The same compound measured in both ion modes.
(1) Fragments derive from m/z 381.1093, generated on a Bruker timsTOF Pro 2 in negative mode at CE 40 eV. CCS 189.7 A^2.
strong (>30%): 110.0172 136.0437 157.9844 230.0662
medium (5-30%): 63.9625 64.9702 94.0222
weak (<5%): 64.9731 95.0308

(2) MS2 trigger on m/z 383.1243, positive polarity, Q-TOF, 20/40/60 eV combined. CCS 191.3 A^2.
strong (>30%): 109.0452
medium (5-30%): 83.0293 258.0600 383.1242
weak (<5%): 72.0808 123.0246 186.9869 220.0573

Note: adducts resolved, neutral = 382.1166 from 381.1093 as [M-H]-; 382.1170 from 383.1243 as [M+H]+.
FORMULA	C18H20F2N2O3S
FRAGMENTS	from the [M-H]- precursor, 157.9844 C6H3FO2S-, 136.0437 C4H10NO2S-, 94.0222 C6H3F-, 64.9702 HO2S-, 63.9625 O2S-
SMILES	CCN(CC)S(=O)(=O)c1ccc(F)c(C(=O)NCc2ccc(F)cc2)c1
